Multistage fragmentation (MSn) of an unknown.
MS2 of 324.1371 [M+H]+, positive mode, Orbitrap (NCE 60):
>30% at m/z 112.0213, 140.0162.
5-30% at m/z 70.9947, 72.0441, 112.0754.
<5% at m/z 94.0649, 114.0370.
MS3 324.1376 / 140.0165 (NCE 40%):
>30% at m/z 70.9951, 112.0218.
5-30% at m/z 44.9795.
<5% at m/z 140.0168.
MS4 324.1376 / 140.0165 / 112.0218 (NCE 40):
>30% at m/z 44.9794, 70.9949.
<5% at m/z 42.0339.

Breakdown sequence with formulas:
C15H22N3O3S+, minus C9H16N2O2 gives C6H6NOS+, minus CO gives C5H6NS+
- Elemental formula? C15H21N3O3S
- Which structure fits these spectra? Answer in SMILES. Cc1nc(C)c(C(=O)N2C(C(=O)N(C)C)CC3OCCC32)s1
